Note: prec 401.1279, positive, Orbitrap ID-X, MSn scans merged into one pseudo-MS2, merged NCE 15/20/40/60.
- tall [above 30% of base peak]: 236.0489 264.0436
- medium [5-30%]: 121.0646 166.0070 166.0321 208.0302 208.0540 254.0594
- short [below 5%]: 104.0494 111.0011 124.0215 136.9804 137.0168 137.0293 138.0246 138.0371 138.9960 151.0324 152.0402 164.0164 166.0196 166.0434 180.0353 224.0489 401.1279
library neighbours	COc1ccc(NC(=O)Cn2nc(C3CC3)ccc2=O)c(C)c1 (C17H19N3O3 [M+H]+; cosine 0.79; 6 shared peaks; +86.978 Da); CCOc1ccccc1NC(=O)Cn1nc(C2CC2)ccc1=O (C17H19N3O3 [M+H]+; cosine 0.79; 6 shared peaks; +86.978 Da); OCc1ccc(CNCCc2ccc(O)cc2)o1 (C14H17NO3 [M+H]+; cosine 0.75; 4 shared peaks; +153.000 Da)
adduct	[M+H]+
formula	C19H20N4O4S
precursor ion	C19H21N4O4S+
groups	amide; lactam; methoxy; thioether; benzene ring
smiles	COc1cccc(CNC(=O)Cn2ncc3c(c2=O)N(C2CC2)C(=O)CS3)c1
